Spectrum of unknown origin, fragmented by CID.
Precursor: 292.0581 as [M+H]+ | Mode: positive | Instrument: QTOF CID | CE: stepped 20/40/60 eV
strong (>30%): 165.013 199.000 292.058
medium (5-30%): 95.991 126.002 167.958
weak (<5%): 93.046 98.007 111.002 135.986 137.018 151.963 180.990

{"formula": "C13H13N3OS2", "smiles": "Cn1c(SC2CCC(C#N)C2)nc2ccsc2c1=O"}
